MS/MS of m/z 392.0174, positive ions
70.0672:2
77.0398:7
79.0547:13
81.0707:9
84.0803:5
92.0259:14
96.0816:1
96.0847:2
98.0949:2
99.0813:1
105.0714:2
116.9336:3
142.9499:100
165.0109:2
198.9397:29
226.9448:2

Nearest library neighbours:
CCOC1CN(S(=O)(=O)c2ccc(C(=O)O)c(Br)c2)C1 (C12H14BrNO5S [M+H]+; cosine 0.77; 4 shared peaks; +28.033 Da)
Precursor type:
[M+H]+
What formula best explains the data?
C14H18BrNO5S
What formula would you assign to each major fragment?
198.9397 C7H4BrO2+; 92.0259 C6H4O+; 81.0707 C6H9+; 79.0547 C6H7+; 77.0398 C6H5+
Annotated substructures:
carboxylic acid; sulfonamide; benzene ring; aryl bromide
Proposed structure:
c1cc(C(=O)O)cc(Br)c1S(=O)(=O)N(C)CC1CCCOC1
MS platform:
Bruker timsTOF Pro 2
Energy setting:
60 eV
Collision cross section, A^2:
173.8
